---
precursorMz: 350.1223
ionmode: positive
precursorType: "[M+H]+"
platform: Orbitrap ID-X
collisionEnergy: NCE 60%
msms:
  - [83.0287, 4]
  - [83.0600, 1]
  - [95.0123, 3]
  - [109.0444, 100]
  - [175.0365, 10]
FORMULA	C16H14F3N5O
PRECURSOR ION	C16H15F3N5O+
RDBE	11
NAME	6-(4-methyl-1H-pyrazol-1-yl)-N-{[2-(trifluoromethoxy)phenyl]methyl}pyrimidin-4-amine
SMILES	Cc1cnn(-c2cc(NCc3ccccc3OC(F)(F)F)ncn2)c1
